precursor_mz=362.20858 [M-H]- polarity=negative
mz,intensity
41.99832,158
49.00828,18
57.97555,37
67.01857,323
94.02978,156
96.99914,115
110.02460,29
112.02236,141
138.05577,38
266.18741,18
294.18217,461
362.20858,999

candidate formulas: C19H29N3O4 (+0.1 ppm), C20H25N7 (-3.5 ppm), C20H30FN3S (+3.9 ppm), C19H32ClF2NO (+5.0 ppm), C10H28F3N9S (+5.0 ppm); 17 CHNOPSFCl formulas within 5 ppm
formula: C19H29N3O4
smiles: CC(NC(=O)c1ccoc1)C(=O)NCC1(N2CCOCC2)CCCCC1
instrument: Orbitrap ID-X, MSn scans merged into one pseudo-MS2
collision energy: merged NCE 20/40/45/60
